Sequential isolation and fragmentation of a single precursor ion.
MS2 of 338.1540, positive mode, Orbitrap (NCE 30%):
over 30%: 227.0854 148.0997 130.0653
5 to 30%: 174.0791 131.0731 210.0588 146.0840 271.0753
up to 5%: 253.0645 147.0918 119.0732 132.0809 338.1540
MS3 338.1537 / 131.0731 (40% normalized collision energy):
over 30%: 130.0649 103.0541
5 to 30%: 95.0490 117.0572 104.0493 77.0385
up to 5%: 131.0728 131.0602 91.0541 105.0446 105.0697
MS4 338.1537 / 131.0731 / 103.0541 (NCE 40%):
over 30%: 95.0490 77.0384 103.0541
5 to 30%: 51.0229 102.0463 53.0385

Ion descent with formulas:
C16H24N3O3S+, minus C7H15N2O3S gives C9H9N+, minus CH2N gives C8H7+
adduct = [M+H]+
formula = C16H23N3O3S
smiles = CS(=O)(=O)Nc1cccc2c1CCN(C(=O)NCC1CCC1)C2
